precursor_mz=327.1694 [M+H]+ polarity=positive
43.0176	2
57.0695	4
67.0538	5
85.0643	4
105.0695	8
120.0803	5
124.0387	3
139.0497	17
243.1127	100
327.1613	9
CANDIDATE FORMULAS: C14H22F4N2O2 (+1.2 ppm), C14H31ClN2S2 (+1.2 ppm), C19H25ClF2 (+2.6 ppm), C19H22N2O3 (-2.8 ppm); 19 CHNOPSFCl formulas within 5 ppm
FORMULA: C19H22N2O3
FRAGMENTS: 243.1127 C14H15N2O2+; 139.0497 C6H7N2O2+; 105.0695 C8H9+
GROUPS: amide, benzene ring, pyridine
SMILES: CC(NC(=O)c1ccc(OC2CCOCC2)nc1)c1ccccc1
NAME: 6-(oxan-4-yloxy)-N-(1-phenylethyl)pyridine-3-carboxamide
INSTRUMENT: Orbitrap ID-X
COLLISION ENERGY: NCE 30
